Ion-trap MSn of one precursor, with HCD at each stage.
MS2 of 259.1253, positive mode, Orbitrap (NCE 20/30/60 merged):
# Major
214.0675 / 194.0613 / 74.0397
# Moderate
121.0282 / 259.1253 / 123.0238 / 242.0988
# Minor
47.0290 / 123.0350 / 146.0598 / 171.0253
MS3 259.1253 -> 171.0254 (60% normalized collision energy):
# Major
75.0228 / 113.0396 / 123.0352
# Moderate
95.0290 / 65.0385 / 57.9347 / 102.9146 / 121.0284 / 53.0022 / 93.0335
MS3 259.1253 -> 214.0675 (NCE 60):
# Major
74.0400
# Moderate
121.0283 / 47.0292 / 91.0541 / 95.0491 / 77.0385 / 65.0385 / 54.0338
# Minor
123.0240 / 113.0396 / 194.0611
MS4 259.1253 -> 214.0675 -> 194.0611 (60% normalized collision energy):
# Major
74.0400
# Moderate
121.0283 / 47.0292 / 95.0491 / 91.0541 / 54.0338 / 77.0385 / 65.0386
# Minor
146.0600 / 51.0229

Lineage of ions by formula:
C12H17F2N2O2+ -(C4H12N2)-> C8H5F2O2+
C12H17F2N2O2+ -(C2H7N)-> C10H10F2NO2+ -(FH)-> C10H9FNO2+
Name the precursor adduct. [M+H]+
What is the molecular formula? C12H16F2N2O2
Connectivity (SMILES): CCNCCNC(=O)c1ccccc1OC(F)F
